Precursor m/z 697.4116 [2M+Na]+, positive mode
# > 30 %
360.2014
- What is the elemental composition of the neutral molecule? C16H27N5O3
- Which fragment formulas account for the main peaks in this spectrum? 360.2014 C16H27N5NaO3+
- Instrument: Bruker timsTOF Pro 2
- CE: stepped 20/40/60 eV
- CCS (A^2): 255.4
